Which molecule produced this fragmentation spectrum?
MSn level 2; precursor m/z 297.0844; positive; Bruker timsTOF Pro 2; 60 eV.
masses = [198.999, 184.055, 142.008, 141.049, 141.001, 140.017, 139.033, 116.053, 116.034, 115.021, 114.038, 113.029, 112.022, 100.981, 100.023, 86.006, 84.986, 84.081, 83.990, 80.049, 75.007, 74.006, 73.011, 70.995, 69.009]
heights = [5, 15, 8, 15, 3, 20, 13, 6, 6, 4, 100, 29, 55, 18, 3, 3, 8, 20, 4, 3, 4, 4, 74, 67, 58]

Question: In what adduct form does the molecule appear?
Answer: [M+H]+
Question: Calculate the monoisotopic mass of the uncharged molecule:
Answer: 296.0766
Question: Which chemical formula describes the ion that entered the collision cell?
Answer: C12H17N4OS2+
Question: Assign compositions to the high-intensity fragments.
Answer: 184.055 C7H10N3OS+, 142.008 C4H4N3OS+, 141.049 C6H9N2S+, 140.017 C6H6NOS+, 139.033 C6H7N2S+, 114.038 C5H8NS+, 113.029 C5H7NS+, 112.022 C5H6NS+
Question: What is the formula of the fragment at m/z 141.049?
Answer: C6H9N2S+
Question: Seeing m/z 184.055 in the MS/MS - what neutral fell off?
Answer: C5H7NS
Question: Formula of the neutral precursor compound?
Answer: C12H16N4OS2
Question: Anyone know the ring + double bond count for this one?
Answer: 7
Question: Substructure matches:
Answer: amide, thiazole
Question: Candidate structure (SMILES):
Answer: c1(C)nc(C)sc1C(=O)Nc1nnc(CC(C)C)s1
